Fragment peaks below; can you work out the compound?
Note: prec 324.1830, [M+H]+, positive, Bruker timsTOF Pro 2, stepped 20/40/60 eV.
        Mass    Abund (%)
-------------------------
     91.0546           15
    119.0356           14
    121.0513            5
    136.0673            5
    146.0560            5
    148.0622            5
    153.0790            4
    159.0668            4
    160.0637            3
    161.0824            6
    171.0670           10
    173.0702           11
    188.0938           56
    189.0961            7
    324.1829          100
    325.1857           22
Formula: C18H21N5O
Smiles: c1ccc(CCCOC2CCN(c3ncnc4nc[nH]c34)C2)cc1
Name: 6-[3-(3-phenylpropoxy)pyrrolidin-1-yl]-7H-purine
